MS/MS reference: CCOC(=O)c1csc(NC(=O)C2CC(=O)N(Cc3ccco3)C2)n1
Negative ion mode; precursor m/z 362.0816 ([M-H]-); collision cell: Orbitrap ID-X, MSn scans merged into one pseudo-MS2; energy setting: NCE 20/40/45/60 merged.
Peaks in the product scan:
Strong, above 30% of base peak: 362.0794 [C16H16N3O5S-] 232.0718
Medium, 5-30%: 231.0765 178.0501 [C9H8NO3-] 171.0222 [C6H7N2O2S-] 124.9808 [C4HN2OS-] 122.0118 98.0243 [C4H4NO2-] 96.9861 [C3HN2S-] 70.0295 [C3H4NO-] 69.9754 57.9752 41.9982 [CNO-] 41.0142
Weak, below 5%: 141.9834 [C4H2N2O2S-] 123.0196 [C5H3N2O2-] 96.0088 [C4H2NO2-] 71.9908 70.9830 68.0013
